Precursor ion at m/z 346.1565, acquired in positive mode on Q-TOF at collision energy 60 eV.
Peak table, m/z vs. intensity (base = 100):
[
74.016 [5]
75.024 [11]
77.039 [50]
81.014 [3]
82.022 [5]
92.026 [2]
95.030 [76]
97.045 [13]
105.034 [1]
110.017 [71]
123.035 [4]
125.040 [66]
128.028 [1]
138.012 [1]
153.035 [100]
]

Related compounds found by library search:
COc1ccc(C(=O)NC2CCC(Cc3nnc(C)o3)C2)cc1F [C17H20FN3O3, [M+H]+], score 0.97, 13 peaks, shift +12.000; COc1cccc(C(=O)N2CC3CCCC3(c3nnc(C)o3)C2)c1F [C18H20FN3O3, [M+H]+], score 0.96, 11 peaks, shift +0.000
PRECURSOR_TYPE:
[M+H]+
Possible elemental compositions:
C18H20FN3O3 (+1.0 ppm), C15H24ClF4NO (+2.8 ppm), C13H24ClN7S (-3.0 ppm), C14H24F4NO2P (+3.3 ppm), C10H21F2N5O6 (+9.4 ppm); 56 CHNOPSFCl formulas within 10 ppm
Anyone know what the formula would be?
C18H20FN3O3
Diagnostic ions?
77.039 = phenyl
Present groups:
amide; methoxy; benzene ring; piperidine; aryl fluoride
SMILES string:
COc1cccc(C(=O)N2CCCC(c3noc(C4CC4)n3)C2)c1F
